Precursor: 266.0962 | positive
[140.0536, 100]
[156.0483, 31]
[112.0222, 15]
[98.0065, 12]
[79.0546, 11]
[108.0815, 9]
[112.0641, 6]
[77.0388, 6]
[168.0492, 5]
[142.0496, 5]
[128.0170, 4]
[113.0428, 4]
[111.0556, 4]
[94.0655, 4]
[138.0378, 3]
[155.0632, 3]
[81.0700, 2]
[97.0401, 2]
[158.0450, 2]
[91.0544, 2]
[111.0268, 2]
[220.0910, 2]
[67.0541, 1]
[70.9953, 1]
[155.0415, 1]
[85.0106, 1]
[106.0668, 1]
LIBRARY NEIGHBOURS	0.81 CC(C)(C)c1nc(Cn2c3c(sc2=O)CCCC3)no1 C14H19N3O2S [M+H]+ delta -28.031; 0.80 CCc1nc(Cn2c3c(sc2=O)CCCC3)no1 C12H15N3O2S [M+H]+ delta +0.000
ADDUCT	[M+H]+
CANDIDATE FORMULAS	C10H9F2N7 (+0.7 ppm), C12H15N3O2S (+1.6 ppm), C9H13F6NO (-4.6 ppm), C8H15N3O7 (-7.8 ppm); 22 CHNOPSFCl formulas within 10 ppm
FORMULA	C12H15N3O2S
PRECURSOR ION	C12H16N3O2S+
SMILES	n1c(CC)noc1Cn1c2c(sc1=O)CCCC2
INSTRUMENT	Bruker timsTOF Pro 2
COLLISION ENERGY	40 eV
CCS	157.6
